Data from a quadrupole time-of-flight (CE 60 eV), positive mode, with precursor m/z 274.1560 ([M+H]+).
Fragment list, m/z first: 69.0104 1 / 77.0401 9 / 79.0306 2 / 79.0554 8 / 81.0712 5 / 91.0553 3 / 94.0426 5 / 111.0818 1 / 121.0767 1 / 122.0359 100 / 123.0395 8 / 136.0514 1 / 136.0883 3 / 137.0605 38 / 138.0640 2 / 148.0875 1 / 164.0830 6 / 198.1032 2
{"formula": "C15H19N3O2", "smiles": "CCc1cc(C)c(C(=O)Nc2cc3n(n2)CCCC3)o1"}
